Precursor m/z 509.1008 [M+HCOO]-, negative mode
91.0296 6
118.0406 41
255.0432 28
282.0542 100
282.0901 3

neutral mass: 464.1031
formula: C22H18Cl2N8
fragments: 118.0406 C6H4N3-; 91.0296 C5H3N2-
smiles: Cc1cnc(-c2cnc(NCCNc3ccc(C#N)cn3)nc2-c2ccc(Cl)cc2Cl)[nH]1
instrument: Orbitrap ID-X
collision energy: NCE 60
